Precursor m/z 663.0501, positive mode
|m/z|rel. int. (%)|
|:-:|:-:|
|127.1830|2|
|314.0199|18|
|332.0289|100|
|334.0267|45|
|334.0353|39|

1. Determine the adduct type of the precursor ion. [2M+H]+
2. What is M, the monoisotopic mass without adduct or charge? 331.0219
3. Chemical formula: C13H15BrFNO3
4. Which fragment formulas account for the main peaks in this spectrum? 332.0289 C13H16BrFNO3+
5. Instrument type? Bruker timsTOF Pro 2
6. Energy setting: 20 eV
7. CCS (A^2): 222.4
